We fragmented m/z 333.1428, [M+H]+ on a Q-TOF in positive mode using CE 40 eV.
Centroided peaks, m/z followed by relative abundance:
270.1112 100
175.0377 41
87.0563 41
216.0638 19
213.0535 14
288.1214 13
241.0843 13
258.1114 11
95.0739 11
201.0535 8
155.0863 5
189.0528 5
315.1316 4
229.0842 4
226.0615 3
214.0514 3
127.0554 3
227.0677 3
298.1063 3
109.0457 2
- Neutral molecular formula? C15H19F3N2O3
- SMILES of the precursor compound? NC(=O)CN1CCC(O)(Cc2ccc(OC(F)(F)F)cc2)CC1
